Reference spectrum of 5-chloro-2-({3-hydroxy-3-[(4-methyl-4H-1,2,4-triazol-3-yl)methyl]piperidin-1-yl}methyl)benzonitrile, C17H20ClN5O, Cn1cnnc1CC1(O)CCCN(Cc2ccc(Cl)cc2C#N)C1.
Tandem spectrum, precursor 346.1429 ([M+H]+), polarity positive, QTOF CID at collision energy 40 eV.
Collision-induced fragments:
strong (>30%): 98.072 150.011 245.084
medium (5-30%): 150.103 179.037 231.069
weak (<5%): 162.103 178.121 180.114 196.100 328.134
